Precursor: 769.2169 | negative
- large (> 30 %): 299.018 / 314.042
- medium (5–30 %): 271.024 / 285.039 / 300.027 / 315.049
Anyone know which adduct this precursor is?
[M-H]-
Monoisotopic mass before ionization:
770.2269
Provide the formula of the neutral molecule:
C34H42O20
Major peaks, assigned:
315.049 C16H11O7-, 314.042 C16H10O7-, 299.018 C15H7O7-
To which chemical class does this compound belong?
Flavonoid glycosides
Identified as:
Typhaneoside
Proposed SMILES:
COc1cc(-c2oc3cc(O)cc(O)c3c(=O)c2OC2OC(COC3OC(C)C(O)C(O)C3O)C(O)C(O)C2OC2OC(C)C(O)C(O)C2O)ccc1O
Instrument:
Orbitrap ID-X
Which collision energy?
45% (normalized)
